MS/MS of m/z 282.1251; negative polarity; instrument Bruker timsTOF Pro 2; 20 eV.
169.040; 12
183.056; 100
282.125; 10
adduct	[M-H]-
formula	C16H17N3O2
fragments	183.056 C11H7N2O-; 169.040 C10H5N2O-
smiles	CC(C)CNC(=O)Cn1cc(C#N)c2ccccc2c1=O
